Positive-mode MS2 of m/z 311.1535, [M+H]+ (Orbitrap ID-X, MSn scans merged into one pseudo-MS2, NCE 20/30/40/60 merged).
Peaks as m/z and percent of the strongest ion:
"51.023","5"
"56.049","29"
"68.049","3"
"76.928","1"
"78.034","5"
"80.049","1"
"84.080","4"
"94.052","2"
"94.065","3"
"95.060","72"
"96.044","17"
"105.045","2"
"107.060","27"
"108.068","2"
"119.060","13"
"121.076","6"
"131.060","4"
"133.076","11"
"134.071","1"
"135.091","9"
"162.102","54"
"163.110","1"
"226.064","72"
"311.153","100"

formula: C14H22N4O2S
smiles: c1cccc(N2CCN(S(=O)(=O)N3CCCCC3)CC2)n1
